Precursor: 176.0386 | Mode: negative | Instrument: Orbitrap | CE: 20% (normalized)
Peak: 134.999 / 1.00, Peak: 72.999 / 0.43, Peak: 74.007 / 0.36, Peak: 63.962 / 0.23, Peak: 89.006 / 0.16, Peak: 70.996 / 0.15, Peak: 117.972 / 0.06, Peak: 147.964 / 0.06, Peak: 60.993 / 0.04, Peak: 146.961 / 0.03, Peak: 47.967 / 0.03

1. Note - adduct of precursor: [M-H]-
2. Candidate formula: C6H11NO3S
3. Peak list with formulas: 134.999 C3H5NO3S-, 74.007 C2H4NS-, 72.999 C2H3NS-
4. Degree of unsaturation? 2
5. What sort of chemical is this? Amino acids, peptides, and analogues
6. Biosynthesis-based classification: Amino acids and Peptides; Small peptides
7. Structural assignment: C=CC[S+]([O-])CC(N)C(=O)O
8. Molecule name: Alliin
